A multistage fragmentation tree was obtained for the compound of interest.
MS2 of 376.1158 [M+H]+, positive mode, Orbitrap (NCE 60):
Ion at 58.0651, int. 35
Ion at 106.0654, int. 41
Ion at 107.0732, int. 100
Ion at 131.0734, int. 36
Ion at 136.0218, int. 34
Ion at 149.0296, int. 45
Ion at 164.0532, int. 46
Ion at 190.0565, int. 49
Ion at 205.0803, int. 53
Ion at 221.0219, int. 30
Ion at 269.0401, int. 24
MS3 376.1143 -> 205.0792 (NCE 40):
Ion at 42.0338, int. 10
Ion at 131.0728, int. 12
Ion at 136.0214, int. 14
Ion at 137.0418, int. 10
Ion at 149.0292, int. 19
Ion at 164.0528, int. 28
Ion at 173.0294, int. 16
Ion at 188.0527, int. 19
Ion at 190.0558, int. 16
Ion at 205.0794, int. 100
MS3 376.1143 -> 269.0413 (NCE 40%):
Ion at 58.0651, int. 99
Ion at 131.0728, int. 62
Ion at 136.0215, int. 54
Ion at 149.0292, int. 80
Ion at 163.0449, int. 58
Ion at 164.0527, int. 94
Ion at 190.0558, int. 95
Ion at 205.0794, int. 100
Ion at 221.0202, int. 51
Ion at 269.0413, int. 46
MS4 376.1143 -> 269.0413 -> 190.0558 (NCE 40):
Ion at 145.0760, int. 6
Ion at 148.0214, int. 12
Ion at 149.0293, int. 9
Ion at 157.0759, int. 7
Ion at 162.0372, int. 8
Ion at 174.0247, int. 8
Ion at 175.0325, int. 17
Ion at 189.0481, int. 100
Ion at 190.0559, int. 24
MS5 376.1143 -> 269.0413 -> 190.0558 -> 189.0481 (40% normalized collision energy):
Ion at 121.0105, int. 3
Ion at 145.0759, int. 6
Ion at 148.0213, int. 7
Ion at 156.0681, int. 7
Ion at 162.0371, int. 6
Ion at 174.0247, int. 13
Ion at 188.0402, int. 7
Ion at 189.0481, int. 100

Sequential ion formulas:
C18H22N3O2S2+ -(C7H9NO2S)-> C11H13N2S+
C18H22N3O2S2+ -(C7H9N)-> C11H13N2O2S2+ -(CH3O2S)-> C10H10N2S+ -(H)-> C10H9N2S+
1. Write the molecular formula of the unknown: C18H21N3O2S2
2. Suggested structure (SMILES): s1c(C)c(-c2n[nH]c(C)c2C)c(S(=O)(=O)Nc2cccc(C)c2)c1C
3. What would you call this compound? 4-(3,4-DIMETHYL-1H-PYRAZOL-5-YL)-2,5-DIMETHYL-N-(3-METHYLPHENYL)THIOPHENE-3-SULFONAMIDE
